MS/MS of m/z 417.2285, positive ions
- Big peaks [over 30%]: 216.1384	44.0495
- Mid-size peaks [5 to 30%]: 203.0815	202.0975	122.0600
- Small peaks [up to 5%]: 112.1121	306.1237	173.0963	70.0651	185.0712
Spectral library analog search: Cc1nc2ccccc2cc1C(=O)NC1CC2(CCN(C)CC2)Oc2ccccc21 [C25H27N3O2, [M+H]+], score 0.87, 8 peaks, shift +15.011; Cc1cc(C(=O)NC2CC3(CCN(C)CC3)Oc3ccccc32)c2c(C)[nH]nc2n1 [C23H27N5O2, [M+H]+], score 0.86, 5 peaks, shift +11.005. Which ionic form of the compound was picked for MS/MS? [M+H]+. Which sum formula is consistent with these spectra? C25H28N4O2. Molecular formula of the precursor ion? C25H29N4O2+. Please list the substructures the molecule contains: amide, tertiary amine, benzene ring, piperidine, imidazole. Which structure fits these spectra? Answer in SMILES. Cc1[nH]c(-c2ccccc2)nc1C(=O)NC1CC2(CCN(C)CC2)Oc2ccccc21. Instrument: Orbitrap ID-X. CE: NCE 30%.
